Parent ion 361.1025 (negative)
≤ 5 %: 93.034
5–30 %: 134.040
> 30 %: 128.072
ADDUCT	[M-H]-
CANDIDATE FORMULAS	C17H21ClF2O4 (+0.4 ppm), C18H19FN2O3S (-0.7 ppm), C14H23F4O2PS (+1.5 ppm), C17H22Cl2F2N2 (-8.4 ppm), C14H23N2O5PS (+9.0 ppm); 118 CHNOPSFCl formulas within 10 ppm
FORMULA	C18H19FN2O3S
FRAGMENTS	128.072 C6H10NO2-
RDBE	10
GROUPS	carboxylic acid, amide, benzene ring, piperidine, thiazole, aryl fluoride
NAME	1-(2-{2-[(4-fluorophenyl)methyl]-1,3-thiazol-4-yl}acetyl)piperidine-2-carboxylic acid
SMILES	O=C(O)C1CCCCN1C(=O)Cc1csc(Cc2ccc(F)cc2)n1
INSTRUMENT	Bruker timsTOF Pro 2
COLLISION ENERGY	60 eV
CCS	194.5
